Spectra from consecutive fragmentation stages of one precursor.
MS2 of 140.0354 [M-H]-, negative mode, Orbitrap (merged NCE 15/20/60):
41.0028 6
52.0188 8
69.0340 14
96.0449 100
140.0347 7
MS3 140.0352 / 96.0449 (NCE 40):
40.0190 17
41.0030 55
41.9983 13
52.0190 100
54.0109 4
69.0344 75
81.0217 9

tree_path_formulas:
C6H6NO3-, minus CO2 gives C5H6NO-
Chemical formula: C6H7NO3
Identity: 4-ETHYL-1,3-OXAZOLE-5-CARBOXYLIC ACID
Report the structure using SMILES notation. CCc1ncoc1C(=O)O
